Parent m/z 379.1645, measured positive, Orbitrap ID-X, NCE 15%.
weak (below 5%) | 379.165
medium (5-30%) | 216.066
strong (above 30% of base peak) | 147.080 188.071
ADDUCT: [M+H]+
FORMULA: C22H22N2O4
FRAGMENTS: 216.066 C12H10NO3+, 188.071 C11H10NO2+, 147.080 C10H11O+
SMILES: CC(C)(C(=O)NCc1cccc2c1CCOC2)N1C(=O)c2ccccc2C1=O
